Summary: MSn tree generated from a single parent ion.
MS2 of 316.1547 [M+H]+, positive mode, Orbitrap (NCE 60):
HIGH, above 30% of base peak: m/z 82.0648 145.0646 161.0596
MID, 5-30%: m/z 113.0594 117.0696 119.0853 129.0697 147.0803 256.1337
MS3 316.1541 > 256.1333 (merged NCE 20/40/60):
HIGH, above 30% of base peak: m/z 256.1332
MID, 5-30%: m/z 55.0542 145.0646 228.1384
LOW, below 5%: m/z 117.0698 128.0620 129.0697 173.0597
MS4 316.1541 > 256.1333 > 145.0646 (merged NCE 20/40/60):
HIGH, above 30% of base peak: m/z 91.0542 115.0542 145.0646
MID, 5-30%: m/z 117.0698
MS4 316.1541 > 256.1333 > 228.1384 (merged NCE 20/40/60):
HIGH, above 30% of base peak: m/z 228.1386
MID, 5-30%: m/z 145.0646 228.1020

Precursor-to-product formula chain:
C18H22NO4+ -(C2H4O2)-> C16H18NO2+ -(C6H9NO)-> C10H9O+
C18H22NO4+ -(C2H4O2)-> C16H18NO2+ -(CO)-> C15H18NO+
FORMULA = C18H21NO4
CLASS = Phenylpropanoids and polyketides > Coumarins and derivatives
SMILES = COC(=O)C1CCN(Cc2cc(=O)oc3cc(C)ccc23)CC1
